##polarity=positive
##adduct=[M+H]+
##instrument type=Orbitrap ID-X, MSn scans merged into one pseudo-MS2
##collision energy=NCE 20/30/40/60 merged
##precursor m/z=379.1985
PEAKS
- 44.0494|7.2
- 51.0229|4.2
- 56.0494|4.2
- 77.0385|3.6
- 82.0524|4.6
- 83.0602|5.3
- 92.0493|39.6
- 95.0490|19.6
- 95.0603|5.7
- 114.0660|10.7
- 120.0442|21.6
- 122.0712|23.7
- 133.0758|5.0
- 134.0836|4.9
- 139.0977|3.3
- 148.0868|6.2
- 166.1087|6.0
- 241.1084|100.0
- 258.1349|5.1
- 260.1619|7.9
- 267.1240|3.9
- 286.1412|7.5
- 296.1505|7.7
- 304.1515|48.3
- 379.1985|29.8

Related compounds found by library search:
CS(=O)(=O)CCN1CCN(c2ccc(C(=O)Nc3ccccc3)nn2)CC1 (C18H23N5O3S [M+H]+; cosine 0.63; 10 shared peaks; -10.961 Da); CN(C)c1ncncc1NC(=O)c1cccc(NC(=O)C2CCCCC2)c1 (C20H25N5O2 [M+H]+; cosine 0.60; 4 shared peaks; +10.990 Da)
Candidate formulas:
C19H30N4S2 (+0.1 ppm), C11H23F5N8O (-0.7 ppm), C19H22N8O (-1.1 ppm), C16H23FN8O2 (-4.2 ppm), C18H35ClN2S2 (-4.7 ppm); 30 CHNOPSFCl formulas within 5 ppm
Provide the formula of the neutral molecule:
C19H22N8O
Top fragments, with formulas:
241.1084 C13H13N4O+; 122.0712 C6H8N3+; 92.0493 C6H6N+
Putative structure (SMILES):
Cc1nc(CN2CCN(c3ccc(C(=O)Nc4ccccc4)nn3)CC2)n[nH]1
